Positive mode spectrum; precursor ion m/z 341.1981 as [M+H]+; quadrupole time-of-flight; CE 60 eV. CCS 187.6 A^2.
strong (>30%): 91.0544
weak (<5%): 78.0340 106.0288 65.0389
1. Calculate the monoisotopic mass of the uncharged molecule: 340.1899
2. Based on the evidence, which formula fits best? C19H24N4O2
3. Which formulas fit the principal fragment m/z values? 106.0288 C6H4NO+; 91.0544 C7H7+; 78.0340 C5H4N+
4. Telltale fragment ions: 91.0544 = benzyl/tropylium
5. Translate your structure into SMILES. CC(C)N(Cc1ccccc1)C(=O)NCCNC(=O)c1cccnc1
6. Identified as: N-(2-{[benzyl(propan-2-yl)carbamoyl]amino}ethyl)pyridine-3-carboxamide
